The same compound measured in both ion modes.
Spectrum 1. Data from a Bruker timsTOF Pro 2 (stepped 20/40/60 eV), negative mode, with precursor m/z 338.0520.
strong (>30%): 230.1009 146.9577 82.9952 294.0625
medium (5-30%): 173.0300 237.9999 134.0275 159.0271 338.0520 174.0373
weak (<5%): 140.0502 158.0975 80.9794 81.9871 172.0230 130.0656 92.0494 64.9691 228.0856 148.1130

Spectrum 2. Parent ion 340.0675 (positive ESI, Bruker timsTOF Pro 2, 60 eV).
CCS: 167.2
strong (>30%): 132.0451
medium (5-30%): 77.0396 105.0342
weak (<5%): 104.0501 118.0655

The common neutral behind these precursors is 339.0593 from 338.0520 as [M-H]-, 339.0602 from 340.0675 as [M+H]+.
formula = C15H17NO4S2
fragments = from the [M-H]- precursor, 294.0625 C14H16NO2S2-; 237.9999 C10H8NO2S2-; 146.9577 C4H3O2S2-; 134.0275 C4H8NO2S-; 82.9952 C4H3S-
smiles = CCCCN(c1ccccc1C(=O)O)S(=O)(=O)c1ccsc1
